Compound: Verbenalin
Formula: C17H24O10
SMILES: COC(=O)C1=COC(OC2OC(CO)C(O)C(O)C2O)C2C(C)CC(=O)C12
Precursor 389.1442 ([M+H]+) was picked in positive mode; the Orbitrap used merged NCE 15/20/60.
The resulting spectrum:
m/z 69.0334   17 [C4H5O+], 85.0284   4 [C4H5O2+], 91.0542   3 [C7H7+], 93.0699   10 [C7H9+], 121.0648   10 [C8H9O+], 139.0754   4 [C8H11O2+], 149.0598   11 [C9H9O2+], 177.0549   13 [C10H9O3+], 195.0655   100 [C10H11O4+], 213.0763   8 [C10H13O5+], 227.0919   36 [C11H15O5+]
